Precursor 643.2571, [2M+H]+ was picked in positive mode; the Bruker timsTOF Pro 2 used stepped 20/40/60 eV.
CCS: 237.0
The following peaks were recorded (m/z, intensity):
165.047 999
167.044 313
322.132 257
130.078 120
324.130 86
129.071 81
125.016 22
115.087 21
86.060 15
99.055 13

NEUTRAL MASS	321.1244
FORMULA	C16H20ClN3O2
FRAGMENTS	322.132 C16H21ClN3O2+; 165.047 C10H10Cl+; 130.078 C10H10+; 129.071 C10H9+
SMILES	O=C1CCN(C(=O)NC(c2ccc(Cl)cc2)C2CC2)CCN1
